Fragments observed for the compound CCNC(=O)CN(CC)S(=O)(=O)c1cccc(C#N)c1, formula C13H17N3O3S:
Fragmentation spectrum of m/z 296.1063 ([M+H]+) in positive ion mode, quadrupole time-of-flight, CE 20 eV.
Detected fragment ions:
102.035   3; 165.996   14; 223.054   100; 225.052   7; 296.106   7
CCS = 169.2
